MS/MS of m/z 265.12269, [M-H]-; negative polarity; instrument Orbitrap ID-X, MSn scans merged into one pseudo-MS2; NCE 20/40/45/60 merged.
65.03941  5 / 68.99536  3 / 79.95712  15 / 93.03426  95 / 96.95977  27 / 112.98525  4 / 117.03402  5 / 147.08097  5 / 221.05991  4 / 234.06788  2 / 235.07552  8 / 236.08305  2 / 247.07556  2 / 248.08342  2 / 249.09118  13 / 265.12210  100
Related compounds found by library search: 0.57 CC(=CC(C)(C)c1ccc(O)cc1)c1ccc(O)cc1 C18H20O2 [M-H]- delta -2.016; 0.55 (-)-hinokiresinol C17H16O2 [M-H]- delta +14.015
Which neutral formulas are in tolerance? C8H16F2N6O2 (-1.2 ppm), C13H18F4O (+2.2 ppm), C18H18O2 (-2.7 ppm), C10H20ClFN4O (-3.8 ppm); 9 CHNOPSFCl formulas within 5 ppm
Which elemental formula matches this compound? C18H18O2
The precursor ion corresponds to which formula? C18H17O2-
For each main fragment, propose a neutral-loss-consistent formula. 249.09118 C17H13O2-, 235.07552 C16H11O2-, 93.03426 C6H5O-
Which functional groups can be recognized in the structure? phenol, benzene ring
Chemical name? dienestrol
SMILES: CC=C(C(=CC)c1ccc(O)cc1)c1ccc(O)cc1
